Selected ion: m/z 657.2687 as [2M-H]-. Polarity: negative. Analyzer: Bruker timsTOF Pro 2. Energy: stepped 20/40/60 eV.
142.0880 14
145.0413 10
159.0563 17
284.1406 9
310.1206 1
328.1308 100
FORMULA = C17H19N3O4
FRAGMENTS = 328.1308 C17H18N3O4-, 284.1406 C16H18N3O2-, 159.0563 C9H7N2O-, 145.0413 C8H5N2O-, 142.0880 C7H12NO2-
SMILES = O=C(Cn1cnc2ccccc2c1=O)NC1(C(=O)O)CCCCC1
NAME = 1-[2-(4-oxo-3,4-dihydroquinazolin-3-yl)acetamido]cyclohexane-1-carboxylic acid
